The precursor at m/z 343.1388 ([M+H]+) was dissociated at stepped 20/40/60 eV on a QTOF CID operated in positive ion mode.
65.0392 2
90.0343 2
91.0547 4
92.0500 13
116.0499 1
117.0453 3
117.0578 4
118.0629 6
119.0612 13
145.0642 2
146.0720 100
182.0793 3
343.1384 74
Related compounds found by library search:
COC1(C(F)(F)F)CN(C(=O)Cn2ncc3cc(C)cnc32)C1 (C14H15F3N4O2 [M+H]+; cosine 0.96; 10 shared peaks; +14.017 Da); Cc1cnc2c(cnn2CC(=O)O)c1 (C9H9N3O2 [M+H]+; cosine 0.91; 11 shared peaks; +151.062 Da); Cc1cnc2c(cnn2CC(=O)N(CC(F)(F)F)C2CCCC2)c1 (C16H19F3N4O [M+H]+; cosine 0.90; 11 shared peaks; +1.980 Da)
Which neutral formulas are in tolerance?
C10H15FN10O3 (+0.8 ppm), C15H17F3N4O2 (+3.4 ppm), C9H20ClFN8O3 (-4.6 ppm), C12H18N6O6 (+8.0 ppm); 66 CHNOPSFCl formulas within 10 ppm
Proposed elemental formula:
C15H17F3N4O2
Enter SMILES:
Cc1cnc2c(cnn2CC(=O)N2CCOC(C)C2C(F)(F)F)c1
